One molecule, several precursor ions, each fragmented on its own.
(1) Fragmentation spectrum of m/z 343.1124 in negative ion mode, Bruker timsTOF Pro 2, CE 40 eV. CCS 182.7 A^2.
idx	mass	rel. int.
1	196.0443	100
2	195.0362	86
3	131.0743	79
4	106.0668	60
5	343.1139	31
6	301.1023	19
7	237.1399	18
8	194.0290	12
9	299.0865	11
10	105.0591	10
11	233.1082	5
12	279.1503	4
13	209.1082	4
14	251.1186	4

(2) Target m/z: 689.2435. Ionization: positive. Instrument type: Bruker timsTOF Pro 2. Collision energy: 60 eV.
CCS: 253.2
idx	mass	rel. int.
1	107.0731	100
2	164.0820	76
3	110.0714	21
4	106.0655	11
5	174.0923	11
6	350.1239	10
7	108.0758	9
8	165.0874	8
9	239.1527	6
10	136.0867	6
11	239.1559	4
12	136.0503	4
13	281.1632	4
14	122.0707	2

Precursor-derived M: 344.1197 from 343.1124 as [M-H]-; 344.1181 from 689.2435 as [2M+H]+.
formula	C18H20N2O3S
fragments	from the [M-H]- precursor, 301.1023 C16H17N2O2S-; 196.0443 C9H10NO2S-; 195.0362 C9H9NO2S-; 131.0743 C9H9N-; 106.0668 C7H8N-
smiles	CC(=O)N1CCCc2ccc(S(=O)(=O)Nc3ccc(C)cc3)cc21
